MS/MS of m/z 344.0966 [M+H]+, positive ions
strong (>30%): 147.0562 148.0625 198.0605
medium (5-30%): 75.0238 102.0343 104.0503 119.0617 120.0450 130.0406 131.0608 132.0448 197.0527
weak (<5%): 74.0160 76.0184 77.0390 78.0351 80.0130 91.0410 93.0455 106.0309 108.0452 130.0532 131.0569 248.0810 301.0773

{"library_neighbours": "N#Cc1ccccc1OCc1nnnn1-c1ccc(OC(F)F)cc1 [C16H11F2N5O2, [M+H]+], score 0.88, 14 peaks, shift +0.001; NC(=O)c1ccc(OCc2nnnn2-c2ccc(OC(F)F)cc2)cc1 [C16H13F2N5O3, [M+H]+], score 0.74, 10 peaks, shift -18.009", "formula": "C16H11F2N5O2", "fragments": "132.0448 C8H6NO+, 102.0343 C7H4N+, 77.0390 C6H5+", "diagnostic_ions": "77.0390 = phenyl", "smiles": "N#Cc1ccc(OCc2nnnn2-c2ccc(OC(F)F)cc2)cc1", "instrument": "Bruker timsTOF Pro 2", "collision_energy": "stepped 20/40/60 eV", "ccs": "185.2"}
